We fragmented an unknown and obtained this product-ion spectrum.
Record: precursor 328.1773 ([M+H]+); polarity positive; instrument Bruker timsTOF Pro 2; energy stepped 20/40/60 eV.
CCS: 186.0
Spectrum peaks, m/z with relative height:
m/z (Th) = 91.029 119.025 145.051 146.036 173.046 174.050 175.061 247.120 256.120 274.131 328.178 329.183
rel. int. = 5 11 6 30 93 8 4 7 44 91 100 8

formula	C17H21N5O2
smiles	O=C(c1ccc(-n2cncn2)nc1)N1CCC(OCC2CC2)CC1
